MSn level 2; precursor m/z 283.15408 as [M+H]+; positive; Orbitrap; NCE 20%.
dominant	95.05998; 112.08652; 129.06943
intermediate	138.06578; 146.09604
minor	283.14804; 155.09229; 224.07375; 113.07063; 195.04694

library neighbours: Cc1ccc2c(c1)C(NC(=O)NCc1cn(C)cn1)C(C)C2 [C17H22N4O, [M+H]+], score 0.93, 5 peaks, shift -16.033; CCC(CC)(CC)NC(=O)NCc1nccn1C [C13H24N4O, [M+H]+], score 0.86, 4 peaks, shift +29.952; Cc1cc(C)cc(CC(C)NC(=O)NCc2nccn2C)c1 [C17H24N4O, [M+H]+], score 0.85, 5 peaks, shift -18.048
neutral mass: 282.1481
formula: C16H18N4O
precursor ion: C16H19N4O+
fragments: 129.06943 C10H9+, 112.08652 C5H10N3+, 95.05998 C5H7N2+
smiles: Cn1ccc(CNC(=O)N2C3CCC2c2ccccc23)n1
